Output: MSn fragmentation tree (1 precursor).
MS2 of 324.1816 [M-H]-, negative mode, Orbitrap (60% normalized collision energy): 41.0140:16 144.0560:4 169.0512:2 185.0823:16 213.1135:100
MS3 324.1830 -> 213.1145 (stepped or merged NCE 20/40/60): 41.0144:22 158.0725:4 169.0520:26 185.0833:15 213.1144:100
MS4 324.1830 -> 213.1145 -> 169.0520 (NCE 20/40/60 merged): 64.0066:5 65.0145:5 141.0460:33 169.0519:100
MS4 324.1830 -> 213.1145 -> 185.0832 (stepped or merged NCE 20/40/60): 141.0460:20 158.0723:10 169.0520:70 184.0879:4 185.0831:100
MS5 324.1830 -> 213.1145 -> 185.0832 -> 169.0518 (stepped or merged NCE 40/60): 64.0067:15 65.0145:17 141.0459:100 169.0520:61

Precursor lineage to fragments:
C18H22N5O- -(C6H9NO)-> C12H13N4- -(C3H8)-> C9H5N4-
C18H22N5O- -(C6H9NO)-> C12H13N4- -(C2H4)-> C10H9N4- -(CH4)-> C9H5N4-
FORMULA	C18H23N5O
SMILES	O=C(NC1CCCC1)N1CCCC1c1nc(-c2ccccc2)n[nH]1
